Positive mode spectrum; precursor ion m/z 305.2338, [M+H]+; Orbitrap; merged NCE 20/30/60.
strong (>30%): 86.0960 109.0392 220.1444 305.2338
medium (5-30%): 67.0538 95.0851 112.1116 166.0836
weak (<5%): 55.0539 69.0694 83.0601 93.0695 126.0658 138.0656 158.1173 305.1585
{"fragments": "220.1444 C12H18N3O+; 166.0836 C7H10N4O+; 112.1116 C7H14N+; 109.0392 C5H5N2O+; 95.0851 C7H11+; 86.0960 C5H12N+; 67.0538 C5H7+; 55.0539 C4H7+", "formula": "C17H28N4O", "groups": "amide; tertiary amine; piperidine; pyrazole", "smiles": "C1CCC(CNC(=O)c2cn[nH]c2C)(N2CCCCC2)CC1"}
